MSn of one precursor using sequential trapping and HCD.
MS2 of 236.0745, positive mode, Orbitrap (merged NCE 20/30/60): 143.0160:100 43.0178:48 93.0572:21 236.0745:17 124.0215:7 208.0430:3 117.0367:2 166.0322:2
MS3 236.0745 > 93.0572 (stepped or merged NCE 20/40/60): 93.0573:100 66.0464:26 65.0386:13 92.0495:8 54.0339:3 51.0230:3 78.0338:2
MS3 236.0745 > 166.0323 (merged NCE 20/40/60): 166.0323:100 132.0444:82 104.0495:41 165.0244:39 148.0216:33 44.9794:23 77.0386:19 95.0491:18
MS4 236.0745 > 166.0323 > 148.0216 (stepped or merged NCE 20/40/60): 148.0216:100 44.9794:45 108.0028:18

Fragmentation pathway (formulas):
C12H14NO2S+ -(C6H7O2S)-> C6H7N+
C12H14NO2S+ -(C4H6O)-> C8H8NOS+ -(H2O)-> C8H6NS+
Adduct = [M+H]+
Formula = C12H13NO2S
Smiles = CC1=C(C(=O)Nc2ccccc2)SCCO1
Name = Carboxin
